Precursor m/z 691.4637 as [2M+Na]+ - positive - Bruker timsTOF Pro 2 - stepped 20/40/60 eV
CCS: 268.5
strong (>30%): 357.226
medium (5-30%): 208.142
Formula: C18H30N4O2
Groups: amide; tertiary amine
Smiles: CCNC(=O)CN1CCCN(C(=O)c2cc(CC(C)C)c[nH]2)CC1
Name: N-ethyl-2-{4-[4-(2-methylpropyl)-1H-pyrrole-2-carbonyl]-1,4-diazepan-1-yl}acetamide
